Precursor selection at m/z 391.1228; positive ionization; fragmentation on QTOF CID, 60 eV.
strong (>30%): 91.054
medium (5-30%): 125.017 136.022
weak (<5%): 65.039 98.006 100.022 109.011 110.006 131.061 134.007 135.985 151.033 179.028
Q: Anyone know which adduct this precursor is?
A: [M+H]+
Q: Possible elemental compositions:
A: C21H18N4O2S (+1.2 ppm), C11H24FN4O6PS (+4.4 ppm), C11H13F3N10O3 (+8.0 ppm), C18H19F5N2S (-8.7 ppm); 156 CHNOPSFCl formulas within 10 ppm
Q: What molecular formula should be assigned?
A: C21H18N4O2S
Q: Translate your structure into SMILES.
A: n1c(-c2ccsc2)noc1CCC(=O)N(Cc1ccccc1)c1ccccn1
